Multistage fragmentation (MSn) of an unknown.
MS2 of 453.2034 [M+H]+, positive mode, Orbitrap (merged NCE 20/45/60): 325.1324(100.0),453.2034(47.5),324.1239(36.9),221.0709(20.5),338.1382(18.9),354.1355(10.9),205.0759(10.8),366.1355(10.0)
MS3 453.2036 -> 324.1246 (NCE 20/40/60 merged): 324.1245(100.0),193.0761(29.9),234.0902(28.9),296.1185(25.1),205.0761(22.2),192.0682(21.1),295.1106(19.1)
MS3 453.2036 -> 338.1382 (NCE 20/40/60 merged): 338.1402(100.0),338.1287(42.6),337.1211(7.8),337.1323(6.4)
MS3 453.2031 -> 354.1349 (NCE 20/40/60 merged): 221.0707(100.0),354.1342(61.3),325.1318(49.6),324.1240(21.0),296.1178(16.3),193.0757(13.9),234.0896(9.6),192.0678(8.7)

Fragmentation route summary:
C26H25N6O2+ -(C6H11NO2)-> C20H14N5+
C26H25N6O2+ -(C5H9NO2)-> C21H16N5+
C26H25N6O2+ -(C5H9NO)-> C21H16N5O+
FORMULA: C26H24N6O2
SMILES: c1(Nc2ccc3[nH]ncc3c2)nc(-c2cccc(OCC(=O)NC(C)C)c2)nc2ccccc12
